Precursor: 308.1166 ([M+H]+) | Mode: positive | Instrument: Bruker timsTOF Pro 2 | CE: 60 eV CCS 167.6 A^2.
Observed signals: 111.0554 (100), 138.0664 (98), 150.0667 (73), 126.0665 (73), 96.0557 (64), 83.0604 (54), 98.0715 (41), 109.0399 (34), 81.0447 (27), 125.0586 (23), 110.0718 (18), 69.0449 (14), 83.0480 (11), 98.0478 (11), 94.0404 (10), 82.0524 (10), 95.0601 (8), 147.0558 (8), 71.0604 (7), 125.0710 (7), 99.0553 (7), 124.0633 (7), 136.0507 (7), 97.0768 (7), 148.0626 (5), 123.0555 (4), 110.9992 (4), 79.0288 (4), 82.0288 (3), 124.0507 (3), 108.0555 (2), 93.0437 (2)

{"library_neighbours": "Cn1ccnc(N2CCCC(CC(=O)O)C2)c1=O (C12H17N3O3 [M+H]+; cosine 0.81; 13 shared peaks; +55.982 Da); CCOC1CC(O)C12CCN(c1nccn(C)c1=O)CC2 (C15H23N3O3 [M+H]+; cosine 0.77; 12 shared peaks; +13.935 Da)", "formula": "C15H18ClN3O2", "fragments": "150.0667 C7H8N3O+; 138.0664 C6H8N3O+; 126.0665 C5H8N3O+; 111.0554 C5H7N2O+; 109.0399 C5H5N2O+; 98.0715 C4H8N3+; 96.0557 C4H6N3+; 83.0604 C4H7N2+", "smiles": "CCC(CNc1nccn(C)c1=O)Oc1ccccc1Cl"}
